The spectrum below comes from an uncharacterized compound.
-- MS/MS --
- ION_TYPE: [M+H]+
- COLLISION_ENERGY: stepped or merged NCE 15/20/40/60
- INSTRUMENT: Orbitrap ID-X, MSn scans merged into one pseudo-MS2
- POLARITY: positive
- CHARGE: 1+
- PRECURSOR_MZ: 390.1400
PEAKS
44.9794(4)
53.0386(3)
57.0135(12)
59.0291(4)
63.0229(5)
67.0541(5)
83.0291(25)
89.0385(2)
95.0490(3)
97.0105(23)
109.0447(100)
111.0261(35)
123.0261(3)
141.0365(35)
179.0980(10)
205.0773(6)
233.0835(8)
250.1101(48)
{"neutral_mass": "389.1322", "formula": "C18H20FN5O2S", "smiles": "c1(Cn2nnc(NC(=O)NC(CCO)c3cccs3)c2C)ccccc1F"}
